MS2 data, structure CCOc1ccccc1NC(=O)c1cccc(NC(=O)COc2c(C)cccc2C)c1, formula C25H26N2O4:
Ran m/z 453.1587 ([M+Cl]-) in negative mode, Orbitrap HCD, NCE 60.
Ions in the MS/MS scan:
strong (>30%): 121.065 134.024
medium (5-30%): 331.143
